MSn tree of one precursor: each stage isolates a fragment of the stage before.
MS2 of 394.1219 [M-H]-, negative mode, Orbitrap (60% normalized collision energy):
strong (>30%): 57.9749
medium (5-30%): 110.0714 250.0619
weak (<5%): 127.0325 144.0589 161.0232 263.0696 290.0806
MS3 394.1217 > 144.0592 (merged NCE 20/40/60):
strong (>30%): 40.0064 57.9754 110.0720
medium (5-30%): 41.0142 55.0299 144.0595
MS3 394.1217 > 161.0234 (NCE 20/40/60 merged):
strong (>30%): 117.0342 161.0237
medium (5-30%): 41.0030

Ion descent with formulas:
C21H20N3O3S- -(C16H10O3)-> C5H10N3S-
C21H20N3O3S- -(C12H15N3S)-> C9H5O3-
Question: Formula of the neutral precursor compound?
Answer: C21H21N3O3S
Question: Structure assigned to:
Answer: 3-{3-[(aminocarbothioyl)hydrazono]-1-phenylpentyl}-4-hydroxy-2H-chromen-2-one
Question: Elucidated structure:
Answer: CCC(CC(c1ccccc1)c1c(O)c2ccccc2oc1=O)=NNC(N)=S
